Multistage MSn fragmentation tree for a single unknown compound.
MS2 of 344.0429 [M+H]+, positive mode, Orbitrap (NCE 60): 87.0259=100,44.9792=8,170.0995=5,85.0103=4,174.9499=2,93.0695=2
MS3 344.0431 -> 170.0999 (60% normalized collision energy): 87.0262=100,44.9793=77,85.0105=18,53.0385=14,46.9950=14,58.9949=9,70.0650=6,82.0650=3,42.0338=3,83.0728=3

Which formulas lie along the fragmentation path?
C13H19BrN3OS+ -(C4H3BrN2O)-> C9H16NS+
Formula: C13H18BrN3OS
Smiles: Brc1cnc(OC2CCN(C3CCSC3)CC2)nc1
